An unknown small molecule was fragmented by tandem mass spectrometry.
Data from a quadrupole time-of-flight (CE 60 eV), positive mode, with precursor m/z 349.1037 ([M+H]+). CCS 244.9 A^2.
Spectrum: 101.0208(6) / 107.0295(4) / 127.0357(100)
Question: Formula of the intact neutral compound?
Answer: C14H18F2N2O4S
Question: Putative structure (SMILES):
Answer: NC(=O)C1(CNS(=O)(=O)Cc2c(F)cccc2F)CCOCC1
